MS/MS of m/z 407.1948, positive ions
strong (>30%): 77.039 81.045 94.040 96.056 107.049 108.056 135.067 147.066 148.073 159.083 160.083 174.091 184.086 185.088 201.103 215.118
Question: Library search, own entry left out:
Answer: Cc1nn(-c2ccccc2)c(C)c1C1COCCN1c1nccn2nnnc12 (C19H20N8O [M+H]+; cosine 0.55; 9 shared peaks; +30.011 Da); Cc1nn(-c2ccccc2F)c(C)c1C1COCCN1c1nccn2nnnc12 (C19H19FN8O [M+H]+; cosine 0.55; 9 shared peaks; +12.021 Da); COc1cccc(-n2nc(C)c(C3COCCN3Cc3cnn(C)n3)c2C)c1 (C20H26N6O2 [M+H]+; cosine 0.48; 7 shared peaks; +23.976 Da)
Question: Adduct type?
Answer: [M+H]+
Question: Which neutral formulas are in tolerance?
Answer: C20H22N8O2 (+2.3 ppm), C21H30ClF3O2 (-2.8 ppm), C18H31ClF4O3 (-5.6 ppm), C14H33ClFN4O4P (-9.0 ppm); 118 CHNOPSFCl formulas within 10 ppm
Question: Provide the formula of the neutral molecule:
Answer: C20H22N8O2
Question: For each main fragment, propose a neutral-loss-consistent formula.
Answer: 215.118 C13H15N2O+; 201.103 C12H13N2O+; 77.039 C6H5+
Question: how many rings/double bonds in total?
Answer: 14
Question: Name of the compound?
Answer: 3-[1-(3-methoxyphenyl)-3,5-dimethyl-1H-pyrazol-4-yl]-4-{[1,2,3,4]tetrazolo[1,5-a]pyrazin-8-yl}morpholine
Question: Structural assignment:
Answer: COc1cccc(-n2nc(C)c(C3COCCN3c3nccn4nnnc34)c2C)c1
Question: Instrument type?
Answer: Bruker timsTOF Pro 2
Question: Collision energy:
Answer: 60 eV
Question: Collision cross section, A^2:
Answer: 198.4
